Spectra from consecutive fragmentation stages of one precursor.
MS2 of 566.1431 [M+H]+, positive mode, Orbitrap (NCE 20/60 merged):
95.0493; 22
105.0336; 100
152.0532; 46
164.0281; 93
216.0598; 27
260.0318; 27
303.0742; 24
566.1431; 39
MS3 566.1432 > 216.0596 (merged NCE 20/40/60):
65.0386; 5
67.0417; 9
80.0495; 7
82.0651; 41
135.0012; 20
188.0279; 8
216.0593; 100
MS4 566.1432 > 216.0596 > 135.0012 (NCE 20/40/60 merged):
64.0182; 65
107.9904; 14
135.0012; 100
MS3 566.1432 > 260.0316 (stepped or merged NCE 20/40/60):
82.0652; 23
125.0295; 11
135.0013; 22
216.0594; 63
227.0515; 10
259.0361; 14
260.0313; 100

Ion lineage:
C29H24N7O2S2+ -(C18H14N4O2S)-> C11H10N3S+ -(C5H7N)-> C6H3N2S+
Deduce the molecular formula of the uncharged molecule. C29H23N7O2S2. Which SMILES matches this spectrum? O=C(c1ccccc1)c1ccc2nc(NC(=O)c3csc(C4CCN(c5ncnc6ccsc56)CC4)n3)[nH]c2c1.
